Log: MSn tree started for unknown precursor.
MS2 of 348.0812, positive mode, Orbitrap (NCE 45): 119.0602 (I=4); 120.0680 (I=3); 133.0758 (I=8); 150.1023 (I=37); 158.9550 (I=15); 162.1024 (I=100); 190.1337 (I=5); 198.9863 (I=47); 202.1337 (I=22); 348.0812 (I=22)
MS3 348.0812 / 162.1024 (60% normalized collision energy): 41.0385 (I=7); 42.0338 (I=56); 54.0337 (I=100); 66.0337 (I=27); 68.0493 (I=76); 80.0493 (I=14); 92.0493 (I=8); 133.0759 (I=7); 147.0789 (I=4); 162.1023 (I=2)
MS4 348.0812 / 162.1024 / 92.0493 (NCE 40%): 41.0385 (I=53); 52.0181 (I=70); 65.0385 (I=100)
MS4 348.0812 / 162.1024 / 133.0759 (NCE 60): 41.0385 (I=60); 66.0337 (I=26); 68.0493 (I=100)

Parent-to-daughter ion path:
C15H19BrN5+, minus C6H7BrN2 gives C9H12N3+, minus C3H6N2 gives C6H6N+
C15H19BrN5+, minus C6H7BrN2 gives C9H12N3+, minus CH3N gives C8H9N2+
Which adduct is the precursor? [M+H]+. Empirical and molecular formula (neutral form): C15H18BrN5. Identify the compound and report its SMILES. n1cc(Br)cn1CC1CN(c2cc(C)nc(C3CC3)n2)C1.
